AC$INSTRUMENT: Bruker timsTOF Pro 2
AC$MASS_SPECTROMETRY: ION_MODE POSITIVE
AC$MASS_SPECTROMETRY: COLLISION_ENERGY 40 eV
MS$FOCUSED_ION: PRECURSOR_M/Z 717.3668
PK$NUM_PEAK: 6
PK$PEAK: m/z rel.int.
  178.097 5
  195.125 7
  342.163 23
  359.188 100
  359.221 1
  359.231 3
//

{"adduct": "[2M+H]+", "formula": "C19H23FN4O2", "smiles": "CC(CC(=O)N1CCC(c2nc(C(N)=O)c[nH]2)CC1)c1ccccc1F"}
